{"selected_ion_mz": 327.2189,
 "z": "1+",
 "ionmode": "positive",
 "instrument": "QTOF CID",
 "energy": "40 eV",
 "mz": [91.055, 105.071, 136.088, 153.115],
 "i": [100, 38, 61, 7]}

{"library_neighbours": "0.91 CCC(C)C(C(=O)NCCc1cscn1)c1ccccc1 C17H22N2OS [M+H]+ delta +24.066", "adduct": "[M+H]+", "formula": "C19H26N4O", "diagnostic_ions": "91.055 = benzyl/tropylium", "smiles": "c1(CC(C(=O)NC2CCCn3nc(C)nc32)C(C)C)ccccc1"}
